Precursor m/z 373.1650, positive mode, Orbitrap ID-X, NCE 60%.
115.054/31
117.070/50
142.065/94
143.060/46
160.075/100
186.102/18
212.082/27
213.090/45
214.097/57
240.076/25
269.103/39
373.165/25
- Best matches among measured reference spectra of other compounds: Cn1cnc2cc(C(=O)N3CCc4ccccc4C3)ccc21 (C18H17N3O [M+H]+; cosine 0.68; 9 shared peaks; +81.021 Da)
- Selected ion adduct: [M+H]+
- What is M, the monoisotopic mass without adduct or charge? 372.1586
- Identify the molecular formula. C22H20N4O2
- Sum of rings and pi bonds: 15
- Substructures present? amide, benzene ring, pyridine, pyrimidine
- Structure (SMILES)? C1CN(C(=O)c2cc3c(=O)n4cc(C)ccc4nc3n2C)Cc2ccccc21
